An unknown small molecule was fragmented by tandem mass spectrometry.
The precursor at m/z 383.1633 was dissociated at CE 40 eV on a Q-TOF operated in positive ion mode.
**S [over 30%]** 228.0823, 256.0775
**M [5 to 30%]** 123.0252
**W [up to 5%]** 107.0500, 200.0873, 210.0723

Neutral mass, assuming [M+H]+: 383.1633 - 1.0073 = 382.1560 Da.
Mass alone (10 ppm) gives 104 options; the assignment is C19H19FN6O2, error +1.8 ppm, RDBE 13.
Assign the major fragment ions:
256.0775 C15H11FNO2+, loss of C4H9N5
228.0823 C14H11FNO+, loss of C5H9N5O
123.0252 C7H4FO+, loss of C12H16N6O
Structure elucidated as n1(C)nnnc1C(C)NC(=O)c1ccc(C)c(NC(=O)c2ccccc2F)c1; its formula is C19H19FN6O2.
Why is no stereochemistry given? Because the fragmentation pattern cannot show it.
